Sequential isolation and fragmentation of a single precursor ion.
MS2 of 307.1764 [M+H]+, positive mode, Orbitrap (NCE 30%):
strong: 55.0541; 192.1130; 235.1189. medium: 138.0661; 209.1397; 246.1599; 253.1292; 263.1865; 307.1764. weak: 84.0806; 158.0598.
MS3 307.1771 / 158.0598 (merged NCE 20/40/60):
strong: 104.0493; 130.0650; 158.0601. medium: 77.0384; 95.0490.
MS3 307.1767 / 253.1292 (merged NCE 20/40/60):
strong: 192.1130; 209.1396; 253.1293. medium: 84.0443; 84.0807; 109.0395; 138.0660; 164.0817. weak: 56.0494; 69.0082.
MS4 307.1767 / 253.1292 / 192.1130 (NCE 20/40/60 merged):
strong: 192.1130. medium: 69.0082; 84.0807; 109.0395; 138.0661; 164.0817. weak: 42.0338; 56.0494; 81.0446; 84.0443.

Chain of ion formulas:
C15H23N4O3+, minus C4H6 gives C11H17N4O3+, minus CH3NO2 gives C10H14N3O+
- What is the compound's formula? C15H22N4O3
- Best-matching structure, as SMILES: Cc1cc(=O)[nH]c(N2CCCC(NC(=O)OCC3CC3)C2)n1
